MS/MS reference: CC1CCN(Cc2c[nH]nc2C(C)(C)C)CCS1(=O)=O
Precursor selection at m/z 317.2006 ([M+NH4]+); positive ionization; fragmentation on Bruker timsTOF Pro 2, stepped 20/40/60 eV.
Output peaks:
82.066:39
84.081:581
120.081:35
147.056:35
155.119:37
163.087:137
175.087:39
203.106:31
229.121:22
258.160:79
274.192:37
300.171:140
317.198:999
